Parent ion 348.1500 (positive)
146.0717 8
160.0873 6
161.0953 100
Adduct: [M+H]+
Formula: C16H21N5O2S
Rdbe: 9
Smiles: Cc1nc2cc(NS(=O)(=O)c3cn(CC(C)C)cn3)ccc2n1C
Instrument: Bruker timsTOF Pro 2
Collision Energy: 40 eV
Ccs: 192.1
